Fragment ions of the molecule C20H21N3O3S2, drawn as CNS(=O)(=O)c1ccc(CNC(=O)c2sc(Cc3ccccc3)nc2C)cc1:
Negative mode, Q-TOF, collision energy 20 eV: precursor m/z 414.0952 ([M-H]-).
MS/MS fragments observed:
170.0277 6 C7H8NO2S-
188.0540 6 C11H10NS-
225.0340 100 C9H9N2O3S-
414.0962 29 C20H20N3O3S2-
CCS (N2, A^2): 210.1
